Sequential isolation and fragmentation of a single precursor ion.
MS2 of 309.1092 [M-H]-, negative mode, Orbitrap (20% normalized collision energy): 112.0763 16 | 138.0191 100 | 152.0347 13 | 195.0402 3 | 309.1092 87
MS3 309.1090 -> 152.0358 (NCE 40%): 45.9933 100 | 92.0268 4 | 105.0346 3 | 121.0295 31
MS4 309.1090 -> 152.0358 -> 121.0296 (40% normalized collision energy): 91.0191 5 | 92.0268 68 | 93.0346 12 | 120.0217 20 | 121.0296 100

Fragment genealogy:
C14H17N2O6- -(C7H11NO3)-> C7H6NO3- -(HNO)-> C7H5O2-
Formula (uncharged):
C14H18N2O6
Structure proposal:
CC(C)(CCC(=O)O)NC(=O)COc1ccc([N+](=O)[O-])cc1
